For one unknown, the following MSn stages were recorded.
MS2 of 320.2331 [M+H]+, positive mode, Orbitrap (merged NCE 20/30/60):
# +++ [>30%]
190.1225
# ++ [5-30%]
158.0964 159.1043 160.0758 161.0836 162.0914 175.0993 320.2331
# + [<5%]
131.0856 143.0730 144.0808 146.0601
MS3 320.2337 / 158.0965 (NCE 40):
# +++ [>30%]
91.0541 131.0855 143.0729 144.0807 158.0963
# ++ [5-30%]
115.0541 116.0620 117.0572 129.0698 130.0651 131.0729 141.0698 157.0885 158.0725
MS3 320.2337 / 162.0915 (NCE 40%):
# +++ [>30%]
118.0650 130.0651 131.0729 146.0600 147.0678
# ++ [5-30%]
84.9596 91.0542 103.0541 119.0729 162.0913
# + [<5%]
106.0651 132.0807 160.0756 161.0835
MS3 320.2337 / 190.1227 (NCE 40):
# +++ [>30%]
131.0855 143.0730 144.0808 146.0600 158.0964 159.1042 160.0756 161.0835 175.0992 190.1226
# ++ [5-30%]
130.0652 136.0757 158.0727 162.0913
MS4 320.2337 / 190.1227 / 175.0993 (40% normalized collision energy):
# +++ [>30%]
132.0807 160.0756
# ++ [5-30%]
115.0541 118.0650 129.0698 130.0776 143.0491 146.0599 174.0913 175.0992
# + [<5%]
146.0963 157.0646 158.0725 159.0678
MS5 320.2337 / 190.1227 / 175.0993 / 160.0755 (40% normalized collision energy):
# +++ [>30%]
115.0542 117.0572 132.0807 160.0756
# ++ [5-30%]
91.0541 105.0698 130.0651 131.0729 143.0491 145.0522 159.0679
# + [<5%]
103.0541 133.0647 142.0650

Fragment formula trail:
C18H30N3O2+, minus C7H18N2O2 gives C11H12N+
C18H30N3O2+, minus C8H18N2O gives C10H12NO+
C18H30N3O2+, minus C6H14N2O gives C12H16NO+, minus CH3 gives C11H13NO+, minus CH3 gives C10H10NO+
formula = C18H29N3O2
smiles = COc1c(N)ccc2c1CCCC(N1CCN(CCO)CC1)C2
